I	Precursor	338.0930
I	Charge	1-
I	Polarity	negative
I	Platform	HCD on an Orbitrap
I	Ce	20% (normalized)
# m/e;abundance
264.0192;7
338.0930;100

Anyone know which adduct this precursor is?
[M-H]-
Formulas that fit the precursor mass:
C11H11F2N9O2 (-0.3 ppm), C13H17N5O4S (+0.4 ppm), C10H18FN5O5S (-2.9 ppm), C18H14FN3O3 (-4.8 ppm), C12H22ClN3O4S (-4.9 ppm); 38 CHNOPSFCl formulas within 5 ppm
Identify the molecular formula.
C13H17N5O4S
Precursor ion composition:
C13H16N5O4S-
Suggested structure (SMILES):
CCCCOC(=O)Nc1ccc(S(=O)(=O)Nn2cnnc2)cc1
